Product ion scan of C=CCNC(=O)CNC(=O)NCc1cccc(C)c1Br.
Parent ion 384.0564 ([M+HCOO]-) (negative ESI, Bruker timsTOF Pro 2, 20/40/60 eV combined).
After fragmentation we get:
78.9177 = 14,
113.0712 = 100,
280.9849 = 3,
280.9930 = 13,
338.0506 = 58
Ion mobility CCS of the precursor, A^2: 193.6
